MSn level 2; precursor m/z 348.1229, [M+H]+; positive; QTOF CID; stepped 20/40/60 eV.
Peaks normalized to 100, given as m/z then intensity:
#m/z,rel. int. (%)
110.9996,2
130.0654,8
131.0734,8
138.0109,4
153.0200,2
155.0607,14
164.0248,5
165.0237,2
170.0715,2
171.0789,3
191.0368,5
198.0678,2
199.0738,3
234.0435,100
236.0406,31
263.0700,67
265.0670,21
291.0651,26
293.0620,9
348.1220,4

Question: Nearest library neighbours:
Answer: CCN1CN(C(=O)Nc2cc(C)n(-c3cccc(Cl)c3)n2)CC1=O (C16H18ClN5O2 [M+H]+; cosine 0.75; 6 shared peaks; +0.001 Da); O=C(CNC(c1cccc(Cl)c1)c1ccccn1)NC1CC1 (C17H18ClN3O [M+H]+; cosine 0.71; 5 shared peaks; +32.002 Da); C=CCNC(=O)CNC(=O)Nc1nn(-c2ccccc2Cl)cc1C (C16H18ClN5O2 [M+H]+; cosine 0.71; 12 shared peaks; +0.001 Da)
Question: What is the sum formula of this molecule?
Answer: C16H18ClN5O2
Question: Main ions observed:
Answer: 291.0651 C13H12ClN4O2+; 263.0700 C12H12ClN4O+; 234.0435 C11H9ClN3O+; 191.0368 C10H8ClN2+; 155.0607 C10H7N2+
Question: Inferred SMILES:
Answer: CCN1CN(C(=O)Nc2nn(-c3ccccc3Cl)cc2C)CC1=O
